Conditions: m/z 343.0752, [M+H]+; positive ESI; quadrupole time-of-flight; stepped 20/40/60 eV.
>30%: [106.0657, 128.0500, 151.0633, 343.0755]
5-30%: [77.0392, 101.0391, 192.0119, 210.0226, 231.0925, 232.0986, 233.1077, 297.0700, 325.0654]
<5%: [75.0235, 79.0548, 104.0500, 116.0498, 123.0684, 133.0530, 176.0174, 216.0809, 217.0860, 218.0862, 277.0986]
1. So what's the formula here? C17H14N2O4S
2. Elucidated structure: O=C(O)Cc1cccc(NS(=O)(=O)c2cccc3cccnc23)c1
